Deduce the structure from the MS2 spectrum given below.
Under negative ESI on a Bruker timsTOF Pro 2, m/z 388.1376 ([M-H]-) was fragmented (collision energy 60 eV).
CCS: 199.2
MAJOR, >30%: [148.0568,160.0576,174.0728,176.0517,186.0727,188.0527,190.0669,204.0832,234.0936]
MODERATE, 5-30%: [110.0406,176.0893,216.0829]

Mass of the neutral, [M-H]- basis: 388.1376 + 1.0073 = 389.1449 Da
Accurate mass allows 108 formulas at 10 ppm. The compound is C21H21F2NO4 (+2.6 ppm, 11 rings plus double bonds).
Fragment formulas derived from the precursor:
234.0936 C13H13FNO2-, loss of C8H7FO2
216.0829 C13H11FNO-, loss of C8H9FO3
204.0832 C12H11FNO-, loss of C9H9FO3
186.0727 C12H9FN-, loss of C9H11FO4
176.0517 C10H7FNO-, loss of C11H13FO3
The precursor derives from 4-({1-[4-(2,4-difluorophenyl)oxan-4-yl]-N-methylformamido}methyl)benzoic acid (C21H21F2NO4), SMILES CN(Cc1ccc(C(=O)O)cc1)C(=O)C1(c2ccc(F)cc2F)CCOCC1.
